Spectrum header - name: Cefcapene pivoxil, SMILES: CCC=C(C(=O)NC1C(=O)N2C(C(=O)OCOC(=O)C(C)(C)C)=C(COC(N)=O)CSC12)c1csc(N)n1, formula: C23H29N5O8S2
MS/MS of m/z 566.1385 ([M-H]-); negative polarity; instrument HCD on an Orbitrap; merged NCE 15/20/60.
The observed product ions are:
SMALL [0-5%]	180.023; 391.056; 523.134
MEDIUM [5-30%]	57.975; 101.060; 149.071; 174.066
LARGE [30-100%]	236.049
